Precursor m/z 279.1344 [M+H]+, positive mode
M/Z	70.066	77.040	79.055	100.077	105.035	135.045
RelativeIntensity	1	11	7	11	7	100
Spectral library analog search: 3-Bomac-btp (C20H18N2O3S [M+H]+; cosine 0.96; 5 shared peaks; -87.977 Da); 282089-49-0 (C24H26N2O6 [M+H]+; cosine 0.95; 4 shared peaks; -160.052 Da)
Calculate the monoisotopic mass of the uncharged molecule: 278.1267
Formula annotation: C14H18N2O4
For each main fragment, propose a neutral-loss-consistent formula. 135.045 C8H7O2+, 105.035 C7H5O+, 100.077 C5H10NO+, 79.055 C6H7+, 77.040 C6H5+
Degrees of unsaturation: 7
Propose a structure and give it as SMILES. C1COC(C(=O)NCc2cccc3c2OCO3)CN1C
Which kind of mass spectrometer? Bruker timsTOF Pro 2
Which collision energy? 40 eV
Collision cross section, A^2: 170.4
